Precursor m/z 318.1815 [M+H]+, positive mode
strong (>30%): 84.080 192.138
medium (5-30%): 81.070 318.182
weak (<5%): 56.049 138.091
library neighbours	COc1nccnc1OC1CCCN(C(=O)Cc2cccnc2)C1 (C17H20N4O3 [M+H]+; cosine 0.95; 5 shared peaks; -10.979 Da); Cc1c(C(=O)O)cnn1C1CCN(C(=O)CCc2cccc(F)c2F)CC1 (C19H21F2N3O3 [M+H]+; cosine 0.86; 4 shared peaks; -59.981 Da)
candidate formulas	C17H23N3O3 (+0.9 ppm), C10H23N9OS (-1.3 ppm), C11H24N7O2P (+4.1 ppm), C15H28NO4P (-4.3 ppm); 14 CHNOPSFCl formulas within 5 ppm
formula	C17H23N3O3
fragments	192.138 C12H18NO+; 84.080 C5H10N+; 81.070 C6H9+; 56.049 C3H6N+
smiles	COc1cncc(OC2CCCN(C(=O)C3CC=CCC3)C2)n1
instrument	Orbitrap ID-X
collision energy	merged NCE 15/20/30/60
